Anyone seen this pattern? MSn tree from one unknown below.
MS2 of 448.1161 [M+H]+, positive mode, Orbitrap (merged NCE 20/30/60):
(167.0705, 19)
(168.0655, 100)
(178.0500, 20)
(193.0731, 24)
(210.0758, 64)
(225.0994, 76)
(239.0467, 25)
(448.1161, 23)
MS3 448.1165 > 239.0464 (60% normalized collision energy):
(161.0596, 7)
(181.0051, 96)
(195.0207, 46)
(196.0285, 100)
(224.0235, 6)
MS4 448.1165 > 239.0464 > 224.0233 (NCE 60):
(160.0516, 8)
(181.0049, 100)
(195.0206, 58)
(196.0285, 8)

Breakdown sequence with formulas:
C22H23ClNO7+ -(C10H11NO4)-> C12H12ClO3+ -(CH3)-> C11H9ClO3+
What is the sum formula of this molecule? C22H22ClNO7
Deduced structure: COc1cc(NC(=O)COc2cc3oc(=O)c(C)c(C)c3cc2Cl)cc(OC)c1OC
